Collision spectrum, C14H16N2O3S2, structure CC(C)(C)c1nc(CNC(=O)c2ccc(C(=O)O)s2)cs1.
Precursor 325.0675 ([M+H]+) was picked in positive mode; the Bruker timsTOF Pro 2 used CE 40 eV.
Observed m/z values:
+++ (>30%):
98.007 / 154.069 / 154.980
++ (5-30%):
70.995 / 100.003 / 110.991 / 112.022 / 156.067
+ (<5%):
156.977
CCS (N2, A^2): 176.4
